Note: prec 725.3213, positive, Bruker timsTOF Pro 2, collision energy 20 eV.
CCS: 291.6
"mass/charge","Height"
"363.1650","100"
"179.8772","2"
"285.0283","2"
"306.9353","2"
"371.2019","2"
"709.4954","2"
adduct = [2M+H]+
formula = C18H20F2N4O2
